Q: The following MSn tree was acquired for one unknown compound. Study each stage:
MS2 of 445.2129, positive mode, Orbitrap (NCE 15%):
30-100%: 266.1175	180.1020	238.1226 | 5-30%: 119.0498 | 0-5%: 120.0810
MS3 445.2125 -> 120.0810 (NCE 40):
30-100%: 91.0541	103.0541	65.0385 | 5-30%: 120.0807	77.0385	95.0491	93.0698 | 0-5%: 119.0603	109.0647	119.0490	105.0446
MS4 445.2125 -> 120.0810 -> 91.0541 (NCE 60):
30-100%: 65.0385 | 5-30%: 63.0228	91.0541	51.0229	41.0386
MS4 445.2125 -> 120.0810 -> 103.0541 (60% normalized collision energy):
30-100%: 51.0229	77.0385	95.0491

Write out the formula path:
C27H29N2O4+ -(C19H19NO4)-> C8H10N+ -(CH3N)-> C7H7+
C27H29N2O4+ -(C19H19NO4)-> C8H10N+ -(H3N)-> C8H7+
Which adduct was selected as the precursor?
[M+H]+
Suggest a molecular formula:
C27H28N2O4
Best-matching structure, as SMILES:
c1cccc(CC(NC(=O)c2ccc(C)cc2)C(=O)NC(Cc2ccccc2)C(=O)OC)c1
